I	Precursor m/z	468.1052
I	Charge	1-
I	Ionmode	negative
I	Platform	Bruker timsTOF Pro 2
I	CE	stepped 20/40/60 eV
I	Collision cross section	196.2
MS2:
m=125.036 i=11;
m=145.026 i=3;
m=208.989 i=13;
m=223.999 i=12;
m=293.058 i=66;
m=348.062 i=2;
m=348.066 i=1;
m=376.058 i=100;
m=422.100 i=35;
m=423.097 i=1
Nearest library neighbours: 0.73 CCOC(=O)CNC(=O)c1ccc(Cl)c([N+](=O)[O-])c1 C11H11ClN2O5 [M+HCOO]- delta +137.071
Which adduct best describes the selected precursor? [M+HCOO]-
Neutral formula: C16H20F3N3O5S
Note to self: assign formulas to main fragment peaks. 422.100 C16H19F3N3O5S-; 376.058 C14H13F3N3O4S-; 125.036 C5H5N2O2-
Predicted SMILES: CCOC(=O)NCC(=O)N1CCN(S(=O)(=O)c2cccc(C(F)(F)F)c2)CC1
